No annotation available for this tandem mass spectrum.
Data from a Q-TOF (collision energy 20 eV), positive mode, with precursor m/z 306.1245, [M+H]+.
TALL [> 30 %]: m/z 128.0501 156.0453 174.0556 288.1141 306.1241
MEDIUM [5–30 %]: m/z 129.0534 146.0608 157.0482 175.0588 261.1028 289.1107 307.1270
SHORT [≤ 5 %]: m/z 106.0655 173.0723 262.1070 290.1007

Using [M+H]+, the arithmetic 306.1245 - 1.0073 gives 305.1172 Da for M.
The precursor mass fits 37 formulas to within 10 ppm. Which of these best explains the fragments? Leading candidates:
C15H16FN3O3 -1.1 ppm, 85%
C9H17FN7O2P +2.2 ppm, 90%
C18H15N3O2 +2.6 ppm, 88%
C8H13F2N9O2 +3.9 ppm, 90%
C15H19N3O2S -8.4 ppm, 67%
Fragment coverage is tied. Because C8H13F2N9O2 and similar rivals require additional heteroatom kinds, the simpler C18H15N3O2 is chosen (+2.6 ppm; RDBE 13).
Explained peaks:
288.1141 C18H14N3O+, loss of water (H2O)
261.1028 C17H13N2O+, loss of formamide (or NH3 + CO) (CH3NO)
173.0723 C10H9N2O+, loss of C8H7NO
156.0453 C10H6NO+, loss of C8H10N2O
146.0608 C9H8NO+, loss of C9H8N2O
128.0501 C9H6N+, loss of C9H10N2O2
106.0655 C7H8N+, loss of C11H8N2O2
Annotated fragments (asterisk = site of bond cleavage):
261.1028 *Cc1ccc(NC(=O)c2nccc3ccccc23)cc1
173.0723 *NC(=O)c1nccc2ccccc12
156.0453 *C(=O)c1nccc2ccccc12
128.0501 *c1nccc2ccccc12
The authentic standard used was N-[4-(carbamoylmethyl)phenyl]isoquinoline-1-carboxamide, C18H15N3O2, SMILES NC(=O)Cc1ccc(NC(=O)c2nccc3ccccc23)cc1.
